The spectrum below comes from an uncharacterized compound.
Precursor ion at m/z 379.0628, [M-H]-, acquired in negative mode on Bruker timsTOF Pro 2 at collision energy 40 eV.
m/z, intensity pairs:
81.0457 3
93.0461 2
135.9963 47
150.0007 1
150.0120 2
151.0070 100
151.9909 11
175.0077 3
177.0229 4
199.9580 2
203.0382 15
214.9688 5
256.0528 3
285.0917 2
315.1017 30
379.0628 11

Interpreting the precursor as [M-H]- gives M = 379.0628 + 1.0073, i.e. 380.0701 Da.
How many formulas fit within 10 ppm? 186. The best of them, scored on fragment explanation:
C10H18ClN8O2PS +0.3 ppm, 100%
C14H13FN6O4S -0.6 ppm, 100%
C15H17N4O4PS -1.9 ppm, 100%
C16H17ClN4O3S -2.4 ppm, 100%
Candidates C16H17ClN4O3S and C14H13FN6O4S share identical fragment coverage; final call C16H17ClN4O3S (-2.4 ppm, RDBE 10).
Interpretation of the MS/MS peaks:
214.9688 C7H4ClN2O2S-, loss of C9H12N2O
135.9963 C7H3ClN-, loss of C9H13N3O3S
81.0457 C4H5N2-, loss of C12H11ClN2O3S
Putative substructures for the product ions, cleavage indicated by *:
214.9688 *NS(=O)(=O)c1ccc(Cl)cc1C#N
135.9963 *c1ccc(Cl)cc1C#N
81.0457 *c1cnn(C)c1
Our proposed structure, Cn1cc(C2OCCCC2NS(=O)(=O)c2ccc(Cl)cc2C#N)cn1, matches the formula C16H17ClN4O3S.
